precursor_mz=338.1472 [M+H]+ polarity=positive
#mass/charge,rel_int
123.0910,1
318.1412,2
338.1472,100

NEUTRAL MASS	337.1402
FORMULA	C17H18F3N3O
GROUPS	amide, benzene ring, imidazole, trifluoromethyl
SMILES	Cc1nccn1CC1CN(C(=O)Cc2cccc(C(F)(F)F)c2)C1
NAME	1-{3-[(2-methyl-1H-imidazol-1-yl)methyl]azetidin-1-yl}-2-[3-(trifluoromethyl)phenyl]ethan-1-one
INSTRUMENT	Orbitrap ID-X
COLLISION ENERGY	20% (normalized)
